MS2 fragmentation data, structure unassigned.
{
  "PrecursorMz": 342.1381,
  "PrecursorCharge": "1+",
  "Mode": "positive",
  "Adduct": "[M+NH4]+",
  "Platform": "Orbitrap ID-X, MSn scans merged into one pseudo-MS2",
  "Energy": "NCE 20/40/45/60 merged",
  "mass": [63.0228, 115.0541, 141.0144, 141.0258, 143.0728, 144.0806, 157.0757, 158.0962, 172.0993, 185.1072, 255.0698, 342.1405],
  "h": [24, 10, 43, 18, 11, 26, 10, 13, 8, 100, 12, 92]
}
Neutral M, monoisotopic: 324.1045
Any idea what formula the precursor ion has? C17H20N5OS+
Which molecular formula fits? C17H16N4OS
Q: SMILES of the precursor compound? c1(NC(=O)c2ccc3nc(C4CC4)cn3n2)ccccc1SC
